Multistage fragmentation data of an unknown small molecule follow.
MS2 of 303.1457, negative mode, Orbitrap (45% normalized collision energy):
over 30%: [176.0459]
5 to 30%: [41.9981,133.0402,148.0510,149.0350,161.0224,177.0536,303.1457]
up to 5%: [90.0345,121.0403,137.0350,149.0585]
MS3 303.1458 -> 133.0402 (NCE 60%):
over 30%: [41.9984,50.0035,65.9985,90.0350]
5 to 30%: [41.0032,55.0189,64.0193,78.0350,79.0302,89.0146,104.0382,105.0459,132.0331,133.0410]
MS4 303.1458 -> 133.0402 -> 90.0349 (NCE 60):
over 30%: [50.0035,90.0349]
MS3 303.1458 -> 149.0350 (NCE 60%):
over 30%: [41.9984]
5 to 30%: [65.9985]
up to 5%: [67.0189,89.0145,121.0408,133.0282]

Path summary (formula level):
C15H19N4O3- -(C8H14N2O2)-> C7H5N2O- -(CHNO)-> C6H4N-
C15H19N4O3- -(C8H14N2O)-> C7H5N2O2-
1. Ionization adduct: [M-H]-
2. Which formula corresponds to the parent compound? C15H20N4O3
3. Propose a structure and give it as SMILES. CC1CCN(C(=O)C(=O)N2CCc3c(nc[nH]c3=O)C2)CC1
